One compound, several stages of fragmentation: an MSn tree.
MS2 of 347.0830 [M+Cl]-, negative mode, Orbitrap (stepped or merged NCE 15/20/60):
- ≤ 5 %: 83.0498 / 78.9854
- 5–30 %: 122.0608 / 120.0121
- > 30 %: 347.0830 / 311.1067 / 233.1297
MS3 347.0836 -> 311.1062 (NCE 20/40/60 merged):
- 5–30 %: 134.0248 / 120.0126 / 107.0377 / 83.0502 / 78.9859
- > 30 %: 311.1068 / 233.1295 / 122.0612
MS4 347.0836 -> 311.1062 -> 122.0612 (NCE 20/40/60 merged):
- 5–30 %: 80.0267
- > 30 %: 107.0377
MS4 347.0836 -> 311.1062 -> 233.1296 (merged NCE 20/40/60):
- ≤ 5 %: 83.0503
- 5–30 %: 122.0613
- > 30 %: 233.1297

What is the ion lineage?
C14H20ClN2O4S- -(ClH)-> C14H19N2O4S- -(C7H11NO3S)-> C7H8NO-
C14H20ClN2O4S- -(ClH)-> C14H19N2O4S- -(CH2O2S)-> C13H17N2O2-
FORMULA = C14H20N2O4S
SMILES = COc1ccccc1NC(=O)C1CCCN(S(C)(=O)=O)C1
